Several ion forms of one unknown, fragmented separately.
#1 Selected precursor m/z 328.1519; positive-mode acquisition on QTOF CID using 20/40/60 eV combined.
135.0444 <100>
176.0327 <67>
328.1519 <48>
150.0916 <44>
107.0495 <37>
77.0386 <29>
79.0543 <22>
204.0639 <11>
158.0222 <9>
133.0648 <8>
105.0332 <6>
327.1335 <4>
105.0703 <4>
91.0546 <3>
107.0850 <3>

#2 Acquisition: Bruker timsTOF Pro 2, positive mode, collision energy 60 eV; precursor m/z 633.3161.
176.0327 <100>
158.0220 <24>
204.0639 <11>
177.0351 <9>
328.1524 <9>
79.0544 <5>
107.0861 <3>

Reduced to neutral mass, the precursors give 305.1627 from 328.1519 as [M+Na]+; 305.1634 from 633.3161 as [2M+Na]+.
FORMULA: C17H23NO4
FRAGMENTS: from the [2M+Na]+ precursor, 328.1524 C17H23NNaO4+, 204.0639 C9H11NNaO3+, 176.0327 C7H7NNaO3+, 158.0220 C7H5NNaO2+, 79.0544 C6H7+
SMILES: CCOC1CC(OC(=O)c2ccc(C)[nH]c2=O)C12CCCC2
